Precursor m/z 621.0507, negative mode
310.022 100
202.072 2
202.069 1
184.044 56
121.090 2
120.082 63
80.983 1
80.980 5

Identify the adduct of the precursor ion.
[2M-H]-
exact_mass_neutral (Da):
311.0286
What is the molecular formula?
C13H13NO4S2
Assigned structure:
Cc1cccc(N(C)S(=O)(=O)c2cc(C(=O)O)cs2)c1
Instrument:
Bruker timsTOF Pro 2
Collision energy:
20/40/60 eV combined
Collision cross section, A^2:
229.7
